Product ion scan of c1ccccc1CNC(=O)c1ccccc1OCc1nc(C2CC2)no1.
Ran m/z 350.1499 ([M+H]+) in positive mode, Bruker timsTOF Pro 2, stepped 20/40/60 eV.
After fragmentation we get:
pk 68.049 8; pk 91.054 100; pk 95.060 84; pk 102.034 10; pk 104.050 9; pk 120.021 12; pk 121.029 17; pk 132.045 71; pk 160.039 10; pk 215.082 39; pk 243.077 97; pk 350.150 52
CCS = 184.8
